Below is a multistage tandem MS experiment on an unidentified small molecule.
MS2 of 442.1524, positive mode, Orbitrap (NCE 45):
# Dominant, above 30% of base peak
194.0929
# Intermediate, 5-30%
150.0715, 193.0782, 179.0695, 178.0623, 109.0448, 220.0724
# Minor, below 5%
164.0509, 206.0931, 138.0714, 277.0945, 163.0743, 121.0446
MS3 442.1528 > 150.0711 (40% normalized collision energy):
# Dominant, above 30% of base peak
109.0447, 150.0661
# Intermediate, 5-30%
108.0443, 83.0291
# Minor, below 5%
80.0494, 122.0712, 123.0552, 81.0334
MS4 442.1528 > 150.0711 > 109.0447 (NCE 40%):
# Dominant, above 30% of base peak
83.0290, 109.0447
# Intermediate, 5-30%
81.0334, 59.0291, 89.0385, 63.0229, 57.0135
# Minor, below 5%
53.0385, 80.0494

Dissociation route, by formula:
C21H21FN5O5+ -(C12H12N4O5)-> C9H9FN+ -(C2H3N)-> C7H6F+
PRECURSOR_TYPE:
[M+H]+
Deduce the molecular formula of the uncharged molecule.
C21H20FN5O5
Putative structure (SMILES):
COc1cc2nc(NC(=O)CN3C(=O)NC(C)(c4ccc(F)cc4)C3=O)[nH]c2cc1OC
